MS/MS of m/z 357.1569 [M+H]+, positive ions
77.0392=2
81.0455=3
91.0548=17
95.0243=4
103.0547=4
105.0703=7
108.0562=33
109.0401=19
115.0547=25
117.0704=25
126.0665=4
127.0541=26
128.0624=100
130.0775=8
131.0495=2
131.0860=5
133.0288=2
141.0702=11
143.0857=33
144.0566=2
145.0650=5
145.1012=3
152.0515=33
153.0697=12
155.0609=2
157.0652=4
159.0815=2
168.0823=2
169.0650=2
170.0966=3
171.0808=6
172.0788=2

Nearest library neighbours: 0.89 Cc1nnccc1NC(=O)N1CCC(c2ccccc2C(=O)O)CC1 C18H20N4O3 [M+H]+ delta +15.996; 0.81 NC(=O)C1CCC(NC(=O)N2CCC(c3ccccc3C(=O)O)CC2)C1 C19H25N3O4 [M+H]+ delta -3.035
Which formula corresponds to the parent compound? C18H20N4O4
Assign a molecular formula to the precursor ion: C18H21N4O4+
Note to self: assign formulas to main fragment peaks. 143.0857 C11H11+; 128.0624 C10H8+; 127.0541 C10H7+; 117.0704 C9H9+; 115.0547 C9H7+; 109.0401 C5H5N2O+; 108.0562 C5H6N3+; 91.0548 C7H7+
Diagnostic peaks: 91.0548 = benzyl/tropylium
Assigned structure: COc1nccc(NC(=O)N2CCC(c3ccccc3C(=O)O)CC2)n1
State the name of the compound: 2-{1-[(2-methoxypyrimidin-4-yl)carbamoyl]piperidin-4-yl}benzoic acid
Instrument: Bruker timsTOF Pro 2
Which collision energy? 60 eV
